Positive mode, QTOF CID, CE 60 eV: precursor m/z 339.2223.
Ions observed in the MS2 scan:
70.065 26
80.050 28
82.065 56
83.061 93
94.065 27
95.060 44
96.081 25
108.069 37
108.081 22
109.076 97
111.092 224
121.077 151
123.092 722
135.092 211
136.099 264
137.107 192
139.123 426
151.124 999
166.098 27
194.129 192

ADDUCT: [M+H]+
PRECURSOR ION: C17H31N4OS+
FORMULA: C17H30N4OS
NAME: 1-[(3,5-diethyl-1-methyl-1H-pyrazol-4-yl)methyl]-3-[3-(ethylsulfanyl)cyclopentyl]urea
SMILES: CCSC1CCC(NC(=O)NCc2c(CC)nn(C)c2CC)C1
